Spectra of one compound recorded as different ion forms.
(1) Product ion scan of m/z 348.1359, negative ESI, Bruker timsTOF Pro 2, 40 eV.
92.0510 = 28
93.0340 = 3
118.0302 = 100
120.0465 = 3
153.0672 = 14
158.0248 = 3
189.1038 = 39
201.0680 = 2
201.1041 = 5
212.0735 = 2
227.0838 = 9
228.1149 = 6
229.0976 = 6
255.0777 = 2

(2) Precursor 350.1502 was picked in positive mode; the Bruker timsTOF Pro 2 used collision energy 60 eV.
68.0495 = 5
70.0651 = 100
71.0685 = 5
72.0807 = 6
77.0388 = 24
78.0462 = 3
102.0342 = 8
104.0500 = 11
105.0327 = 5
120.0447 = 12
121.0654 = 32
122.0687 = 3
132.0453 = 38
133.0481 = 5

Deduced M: 349.1432 from 348.1359 as [M-H]-, 349.1429 from 350.1502 as [M+H]+.
Formula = C20H19N3O3
Fragments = from the [M+H]+ precursor, 132.0453 C8H6NO+; 120.0447 C7H6NO+; 104.0500 C7H6N+; 77.0388 C6H5+; 70.0651 C4H8N+
Smiles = C(=O)(Cc1noc2ccccc12)N1CCCC1C(=O)Nc1ccccc1
Name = 1-[2-(1,2-benzoxazol-3-yl)acetyl]-N-phenylpyrrolidine-2-carboxamide
